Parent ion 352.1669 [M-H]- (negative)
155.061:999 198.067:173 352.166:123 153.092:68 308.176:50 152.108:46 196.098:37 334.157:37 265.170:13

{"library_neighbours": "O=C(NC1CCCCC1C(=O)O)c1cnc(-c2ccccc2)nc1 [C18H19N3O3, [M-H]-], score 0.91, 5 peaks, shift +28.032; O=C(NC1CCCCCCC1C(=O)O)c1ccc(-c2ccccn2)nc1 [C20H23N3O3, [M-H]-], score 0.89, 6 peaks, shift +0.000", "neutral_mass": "353.1739", "candidate_formulas": "C20H23N3O3 (+0.7 ppm), C10H21F2N9O3 (+1.8 ppm), C16H27F3NO2P (+2.9 ppm), C20H26ClF2N (+5.6 ppm); 46 CHNOPSFCl formulas within 10 ppm", "formula": "C20H23N3O3", "neutral_losses": "H2O (water) to 334.157, CO2 (carbon dioxide) to 308.176", "rdbe": "11", "smiles": "O=C(NC1CCCCCCC1C(=O)O)c1cnc(-c2ccccc2)nc1", "instrument": "Bruker timsTOF Pro 2", "collision_energy": "40 eV", "ccs": "194.1"}
